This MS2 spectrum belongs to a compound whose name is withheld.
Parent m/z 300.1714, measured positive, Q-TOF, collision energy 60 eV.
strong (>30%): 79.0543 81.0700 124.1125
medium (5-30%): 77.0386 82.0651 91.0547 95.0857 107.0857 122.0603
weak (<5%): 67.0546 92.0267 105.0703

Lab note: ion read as [M+H]+, so M = 300.1714 - 1.0073 = 299.1641 Da.
Formula: C17H21N3O2, +2.5 ppm, RDBE 9 (one of 22 candidates at 10 ppm).
Consistent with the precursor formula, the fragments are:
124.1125 C8H14N+, loss of C9H8N2O2
95.0857 C7H11+, loss of C10H11N3O2
81.0700 C6H9+, loss of C11H13N3O2
79.0543 C6H7+, loss of C11H15N3O2
77.0386 C6H5+, loss of C11H17N3O2; phenyl
Pieces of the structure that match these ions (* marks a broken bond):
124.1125 *C1CC2(CCCC2)CN1
95.0857 *CC1(C*)CCCC1
77.0386 *c1ccc(*)cc1
Name: 3-[3-(4-methoxyphenyl)-1,2,4-oxadiazol-5-yl]-2-azaspiro[4.4]nonane; Formula: C17H21N3O2; SMILES: COc1ccc(-c2noc(C3CC4(CCCC4)CN3)n2)cc1
